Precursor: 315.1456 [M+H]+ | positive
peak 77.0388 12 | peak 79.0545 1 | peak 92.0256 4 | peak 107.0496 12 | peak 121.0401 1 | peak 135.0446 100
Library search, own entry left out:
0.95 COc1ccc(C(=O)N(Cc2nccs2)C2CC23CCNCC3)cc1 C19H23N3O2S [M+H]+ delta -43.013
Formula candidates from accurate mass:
C9H24ClN6O2P (-1.2 ppm), C16H18N4O3 (+1.4 ppm), C12H22F3N2O2P (+3.9 ppm), C11H27ClN4S2 (+5.6 ppm), C15H22O7 (+5.6 ppm); 41 CHNOPSFCl formulas within 10 ppm
Top-ranked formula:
C16H18N4O3
Which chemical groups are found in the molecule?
amide, methoxy, benzene ring, pyrimidine
Top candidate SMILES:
COc1ccc(C(=O)NCCNC(=O)c2cncnc2C)cc1
Which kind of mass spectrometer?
Bruker timsTOF Pro 2
Which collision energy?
40 eV
CCS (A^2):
179.1
